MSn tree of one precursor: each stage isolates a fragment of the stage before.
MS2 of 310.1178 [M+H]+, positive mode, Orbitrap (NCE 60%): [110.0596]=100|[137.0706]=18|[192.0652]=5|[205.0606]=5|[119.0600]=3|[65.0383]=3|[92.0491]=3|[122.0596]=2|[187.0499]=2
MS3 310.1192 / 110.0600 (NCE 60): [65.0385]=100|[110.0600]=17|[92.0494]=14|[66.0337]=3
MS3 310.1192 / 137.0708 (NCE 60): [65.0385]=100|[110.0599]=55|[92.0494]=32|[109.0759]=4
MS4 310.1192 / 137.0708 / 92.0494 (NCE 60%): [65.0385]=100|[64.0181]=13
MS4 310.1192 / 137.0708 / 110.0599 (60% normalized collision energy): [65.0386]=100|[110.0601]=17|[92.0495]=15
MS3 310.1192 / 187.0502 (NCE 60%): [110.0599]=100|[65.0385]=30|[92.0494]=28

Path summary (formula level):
C17H16N3O3+, minus C11H8N2O2 gives C6H8NO+
C17H16N3O3+, minus C7H9NO gives C10H7N2O2+
Formula: C17H15N3O3
Smiles: COc1ccc(NC(=O)c2cnc3c(C)cccn3c2=O)cc1
